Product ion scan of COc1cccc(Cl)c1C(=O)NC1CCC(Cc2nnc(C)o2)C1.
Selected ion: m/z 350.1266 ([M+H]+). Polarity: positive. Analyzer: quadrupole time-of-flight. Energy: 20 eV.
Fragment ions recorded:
intense [> 30 %]: 169.0055 350.1270 | moderate [5–30 %]: 165.1032 225.0430
CCS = 174.8
